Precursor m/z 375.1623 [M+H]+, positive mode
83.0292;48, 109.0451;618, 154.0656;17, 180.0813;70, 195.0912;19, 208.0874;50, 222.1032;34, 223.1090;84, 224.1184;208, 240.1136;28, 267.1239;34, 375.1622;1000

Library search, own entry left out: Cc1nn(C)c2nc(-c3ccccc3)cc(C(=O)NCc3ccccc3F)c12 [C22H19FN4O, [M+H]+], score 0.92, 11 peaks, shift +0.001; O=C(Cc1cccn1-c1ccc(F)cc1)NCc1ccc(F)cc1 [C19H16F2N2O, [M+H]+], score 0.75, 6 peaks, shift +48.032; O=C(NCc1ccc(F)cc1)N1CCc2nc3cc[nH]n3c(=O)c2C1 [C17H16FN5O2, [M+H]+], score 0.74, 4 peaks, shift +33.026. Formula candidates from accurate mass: C16H33Cl2O3P (+1.6 ppm), C22H19FN4O (+2.0 ppm), C18H24F2O6 (+2.5 ppm), C18H25ClF2N2O2 (-6.0 ppm); 94 CHNOPSFCl formulas within 10 ppm. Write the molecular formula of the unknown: C22H19FN4O. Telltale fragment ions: 109.0451 = fluorobenzyl. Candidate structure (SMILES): Cc1nn(C)c2nc(-c3ccccc3)cc(C(=O)NCc3ccc(F)cc3)c12. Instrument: Bruker timsTOF Pro 2. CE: 20/40/60 eV combined. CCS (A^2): 196.1.
